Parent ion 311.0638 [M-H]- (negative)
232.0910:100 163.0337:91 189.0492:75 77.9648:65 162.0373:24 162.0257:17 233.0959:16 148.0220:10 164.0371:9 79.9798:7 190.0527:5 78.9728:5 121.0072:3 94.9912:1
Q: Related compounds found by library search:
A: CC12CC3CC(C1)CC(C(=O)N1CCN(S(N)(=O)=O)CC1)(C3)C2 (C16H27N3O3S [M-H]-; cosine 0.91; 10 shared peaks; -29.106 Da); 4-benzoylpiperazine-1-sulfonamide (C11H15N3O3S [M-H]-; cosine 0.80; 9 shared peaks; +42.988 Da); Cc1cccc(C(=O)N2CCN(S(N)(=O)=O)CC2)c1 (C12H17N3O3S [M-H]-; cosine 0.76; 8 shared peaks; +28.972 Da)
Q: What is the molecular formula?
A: C12H16N4O2S2
Q: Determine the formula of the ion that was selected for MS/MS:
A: C12H15N4O2S2-
Q: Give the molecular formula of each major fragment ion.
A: 232.0910 C12H14N3S-; 189.0492 C10H9N2S-; 163.0337 C8H7N2S-; 162.0373 C9H8NS-; 162.0257 C8H6N2S-; 148.0220 C8H6NS-; 79.9798 H2NO2S-; 77.9648 NO2S-
Q: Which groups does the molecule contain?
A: sulfonamide, benzene ring, piperazine, thiazole
Q: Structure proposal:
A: Cc1cccc2sc(N3CCN(S(N)(=O)=O)CC3)nc12
Q: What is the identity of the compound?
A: 4-(4-methyl-1,3-benzothiazol-2-yl)piperazine-1-sulfonamide
Q: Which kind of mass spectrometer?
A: Bruker timsTOF Pro 2
Q: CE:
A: 40 eV
Q: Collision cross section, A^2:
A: 187.1
